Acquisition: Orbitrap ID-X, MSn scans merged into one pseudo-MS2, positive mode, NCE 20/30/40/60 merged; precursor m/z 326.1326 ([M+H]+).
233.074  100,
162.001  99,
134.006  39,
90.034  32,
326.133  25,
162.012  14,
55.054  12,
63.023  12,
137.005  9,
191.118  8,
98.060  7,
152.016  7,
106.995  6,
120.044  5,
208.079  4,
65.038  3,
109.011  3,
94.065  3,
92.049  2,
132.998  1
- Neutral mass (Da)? 325.1249
- Proposed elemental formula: C18H19N3OS
- Assigned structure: O=C(c1ccc(NC(=S)Nc2ccccc2)cc1)N1CCCC1
